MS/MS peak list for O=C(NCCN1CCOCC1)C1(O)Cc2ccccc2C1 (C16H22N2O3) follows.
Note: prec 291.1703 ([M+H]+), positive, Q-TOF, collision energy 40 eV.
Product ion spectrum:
strong (>30%): 115.0550 143.0501 186.0920
medium (5-30%): 114.0921 204.1023
weak (<5%): 72.0449 133.0660 142.0667 158.0970 159.0690
Ion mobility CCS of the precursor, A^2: 172.0
